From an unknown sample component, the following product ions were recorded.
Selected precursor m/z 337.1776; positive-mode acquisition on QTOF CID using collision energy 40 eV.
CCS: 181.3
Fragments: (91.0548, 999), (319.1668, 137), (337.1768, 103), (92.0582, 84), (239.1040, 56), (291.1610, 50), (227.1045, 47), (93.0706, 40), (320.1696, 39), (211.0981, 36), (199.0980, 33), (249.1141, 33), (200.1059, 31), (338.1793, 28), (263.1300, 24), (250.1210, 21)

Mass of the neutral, [M+H]+ basis: 337.1776 - 1.0073 = 336.1703 Da
Accurate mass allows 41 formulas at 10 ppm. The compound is C18H20N6O (+1.4 ppm, 12 rings plus double bonds).
The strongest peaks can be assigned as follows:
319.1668 C18H19N6+, loss of water (H2O)
239.1040 C12H11N6+, loss of C6H10O
227.1045 C11H11N6+, loss of C7H10O
93.0706 C7H9+, loss of C11H12N6O
91.0548 C7H7+, loss of C11H14N6O; benzyl/tropylium
Structural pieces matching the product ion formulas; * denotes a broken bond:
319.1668 *C1CCC2CCN(c3ncnc4c3nnn4Cc3ccccc3)C12
239.1040 *CN(*)c1ncnc2c1nnn2Cc1ccccc1
227.1045 *C1CCC2CCN(c3ncnc4c3nnn4*)C12
93.0706 *Cc1ccccc1
The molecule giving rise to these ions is OC1CCC2CCN(c3ncnc4c3nnn4Cc3ccccc3)C12 (C18H20N6O).
